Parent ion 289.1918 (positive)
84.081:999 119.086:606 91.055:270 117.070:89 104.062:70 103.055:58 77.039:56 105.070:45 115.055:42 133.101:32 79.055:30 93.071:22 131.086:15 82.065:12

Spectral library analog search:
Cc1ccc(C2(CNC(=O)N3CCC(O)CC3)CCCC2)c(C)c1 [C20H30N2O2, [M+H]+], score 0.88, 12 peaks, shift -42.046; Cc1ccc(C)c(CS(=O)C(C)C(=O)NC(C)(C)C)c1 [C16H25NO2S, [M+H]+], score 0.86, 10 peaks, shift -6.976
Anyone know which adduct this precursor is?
[M+H]+
Give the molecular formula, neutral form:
C17H24N2O2
Q: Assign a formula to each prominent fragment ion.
119.086 C9H11+, 117.070 C9H9+, 105.070 C8H9+, 104.062 C8H8+, 103.055 C8H7+, 91.055 C7H7+, 84.081 C5H10N+, 77.039 C6H5+
Any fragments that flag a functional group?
91.055 = benzyl/tropylium, 77.039 = phenyl
Anyone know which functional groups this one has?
amide, lactam, benzene ring
Inferred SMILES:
Cc1ccc(CCC(=O)NC2CCCCNC2=O)c(C)c1
Best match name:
3-(2,4-dimethylphenyl)-N-(2-oxoazepan-3-yl)propanamide
Instrument:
Bruker timsTOF Pro 2
CE:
60 eV
CCS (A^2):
167.1
